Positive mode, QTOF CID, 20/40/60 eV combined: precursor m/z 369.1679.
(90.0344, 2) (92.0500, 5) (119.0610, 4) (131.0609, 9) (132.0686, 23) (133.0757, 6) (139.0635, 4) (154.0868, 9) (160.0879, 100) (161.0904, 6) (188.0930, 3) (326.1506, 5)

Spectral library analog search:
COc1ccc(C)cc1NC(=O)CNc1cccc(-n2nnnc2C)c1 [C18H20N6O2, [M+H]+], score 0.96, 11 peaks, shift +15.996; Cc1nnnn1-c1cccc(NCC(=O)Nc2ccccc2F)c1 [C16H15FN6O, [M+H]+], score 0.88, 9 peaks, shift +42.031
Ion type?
[M+H]+
What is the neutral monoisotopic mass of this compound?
368.1597
Which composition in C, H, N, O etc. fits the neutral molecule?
C18H20N6O3
Which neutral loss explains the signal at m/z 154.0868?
C10H9N5O
Anyone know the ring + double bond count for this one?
12
Connectivity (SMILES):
COc1ccc(OC)c(NC(=O)CNc2cccc(-n3nnnc3C)c2)c1
